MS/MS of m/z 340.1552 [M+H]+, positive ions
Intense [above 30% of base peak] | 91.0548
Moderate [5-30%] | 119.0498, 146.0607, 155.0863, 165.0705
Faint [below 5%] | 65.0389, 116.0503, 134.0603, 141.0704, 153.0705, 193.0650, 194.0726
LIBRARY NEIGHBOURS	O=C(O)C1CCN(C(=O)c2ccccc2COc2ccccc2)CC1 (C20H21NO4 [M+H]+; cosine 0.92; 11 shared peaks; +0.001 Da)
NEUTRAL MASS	339.1471
CANDIDATE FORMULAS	C20H21NO4 (+2.6 ppm), C10H22FN7O3S (-2.8 ppm), C12H25N3O6S (+4.5 ppm), C10H25N7O2S2 (-9.4 ppm); 47 CHNOPSFCl formulas within 10 ppm
FORMULA	C20H21NO4
FRAGMENTS	165.0705 C13H9+; 155.0863 C12H11+; 146.0607 C9H8NO+; 119.0498 C8H7O+; 91.0548 C7H7+
DIAGNOSTIC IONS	91.0548 = benzyl/tropylium
SMILES	c1(COc2ccccc2)ccccc1C(=O)N1CCCC(C(=O)O)C1
INSTRUMENT	Bruker timsTOF Pro 2
COLLISION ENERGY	60 eV
CCS	177.9
